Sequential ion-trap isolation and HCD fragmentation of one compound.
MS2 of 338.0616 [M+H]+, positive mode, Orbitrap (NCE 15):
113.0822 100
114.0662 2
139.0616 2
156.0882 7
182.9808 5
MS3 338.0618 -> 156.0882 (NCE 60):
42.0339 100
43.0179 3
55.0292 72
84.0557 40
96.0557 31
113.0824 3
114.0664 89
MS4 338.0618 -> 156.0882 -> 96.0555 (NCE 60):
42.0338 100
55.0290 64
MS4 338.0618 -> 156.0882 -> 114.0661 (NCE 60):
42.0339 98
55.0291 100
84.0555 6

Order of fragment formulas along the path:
C13H17BrN5O+ -(C8H7Br)-> C5H10N5O+ -(CH4N2O)-> C4H6N3+
C13H17BrN5O+ -(C8H7Br)-> C5H10N5O+ -(CH2N2)-> C4H8N3O+
Q: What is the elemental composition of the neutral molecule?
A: C13H16BrN5O
Q: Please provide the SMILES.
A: N(C(=O)NCc1n[nH]c(C)n1)C(C)c1ccc(Br)cc1
